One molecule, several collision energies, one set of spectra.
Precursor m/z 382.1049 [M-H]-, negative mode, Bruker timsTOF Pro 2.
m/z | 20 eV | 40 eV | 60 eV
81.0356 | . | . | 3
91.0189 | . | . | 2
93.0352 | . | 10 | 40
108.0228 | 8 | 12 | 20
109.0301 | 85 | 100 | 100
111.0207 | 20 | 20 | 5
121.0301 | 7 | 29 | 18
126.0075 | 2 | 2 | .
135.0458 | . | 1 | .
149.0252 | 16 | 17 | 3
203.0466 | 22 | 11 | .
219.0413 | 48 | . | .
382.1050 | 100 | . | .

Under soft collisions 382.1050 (C19H16N3O6-) leads; under hard collisions 109.0301 (C6H5O2-) leads.
What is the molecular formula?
C19H17N3O6
Give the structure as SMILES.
COc1ccc(-c2nonc2NC(=O)C2COc3ccccc3O2)cc1OC
